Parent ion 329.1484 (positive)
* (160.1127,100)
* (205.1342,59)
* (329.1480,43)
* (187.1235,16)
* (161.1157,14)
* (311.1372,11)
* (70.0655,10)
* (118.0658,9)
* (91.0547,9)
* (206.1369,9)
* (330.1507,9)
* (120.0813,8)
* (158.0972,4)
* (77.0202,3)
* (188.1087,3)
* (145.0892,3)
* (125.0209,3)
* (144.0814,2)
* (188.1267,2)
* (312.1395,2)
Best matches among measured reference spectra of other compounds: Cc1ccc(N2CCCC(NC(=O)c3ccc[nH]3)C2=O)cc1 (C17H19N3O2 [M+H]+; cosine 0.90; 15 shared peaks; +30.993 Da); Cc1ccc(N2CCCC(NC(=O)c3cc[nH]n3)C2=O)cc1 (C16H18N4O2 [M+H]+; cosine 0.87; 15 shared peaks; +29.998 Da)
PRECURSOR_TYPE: [M+H]+
Exact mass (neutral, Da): 328.1399
Predicted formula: C16H19F3N2O2
State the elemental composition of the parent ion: C16H20F3N2O2+
What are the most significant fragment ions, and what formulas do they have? 311.1372 C16H18F3N2O+, 187.1235 C12H15N2+, 120.0813 C8H10N+, 91.0547 C7H7+, 70.0655 C4H8N+
Functional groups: amide, lactam, benzene ring, trifluoromethyl
Q: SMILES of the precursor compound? Cc1ccc(N2CCCC(NC(=O)CCC(F)(F)F)C2=O)cc1
Which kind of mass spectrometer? Bruker timsTOF Pro 2
Collision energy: stepped 20/40/60 eV
Collision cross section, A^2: 174.1
